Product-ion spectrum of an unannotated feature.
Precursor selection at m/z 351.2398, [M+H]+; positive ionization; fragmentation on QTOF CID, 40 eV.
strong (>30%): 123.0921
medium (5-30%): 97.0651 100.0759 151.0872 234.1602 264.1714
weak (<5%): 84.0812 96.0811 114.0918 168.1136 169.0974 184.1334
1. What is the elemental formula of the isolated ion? C18H31N4O3+
2. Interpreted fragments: 264.1714 C14H22N3O2+, 151.0872 C8H11N2O+, 123.0921 C7H11N2+, 100.0759 C5H10NO+, 97.0651 C6H9O+
3. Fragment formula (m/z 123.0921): C7H11N2+
4. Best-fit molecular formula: C18H30N4O3
5. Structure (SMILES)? Cc1nn(C)c(C)c1CC(=O)NCC(C1CCOC1)N1CCOCC1
